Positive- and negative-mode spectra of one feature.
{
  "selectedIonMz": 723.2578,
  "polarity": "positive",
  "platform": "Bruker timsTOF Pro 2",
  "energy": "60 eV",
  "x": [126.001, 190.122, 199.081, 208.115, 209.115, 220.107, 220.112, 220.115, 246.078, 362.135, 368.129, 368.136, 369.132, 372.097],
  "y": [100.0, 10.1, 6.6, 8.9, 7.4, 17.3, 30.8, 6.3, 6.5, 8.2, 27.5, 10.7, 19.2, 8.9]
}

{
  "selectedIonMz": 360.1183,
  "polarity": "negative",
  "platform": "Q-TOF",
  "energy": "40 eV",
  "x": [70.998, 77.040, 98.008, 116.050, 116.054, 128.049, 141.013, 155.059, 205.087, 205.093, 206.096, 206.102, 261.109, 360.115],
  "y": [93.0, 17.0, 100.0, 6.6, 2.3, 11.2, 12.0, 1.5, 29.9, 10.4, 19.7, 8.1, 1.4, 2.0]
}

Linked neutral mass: 361.1253 from 723.2578 as [2M+H]+; 361.1256 from 360.1183 as [M-H]-
- Elemental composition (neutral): C21H19N3OS
- MS2 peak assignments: from the [M-H]- precursor, 206.096 C15H12N-, 205.087 C15H11N-, 141.013 C5H5N2OS-, 98.008 C4H4NS-, 77.040 C6H5-
- Putative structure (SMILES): Cc1ncsc1C(=O)NCC(c1ccccc1)c1c[nH]c2ccccc12
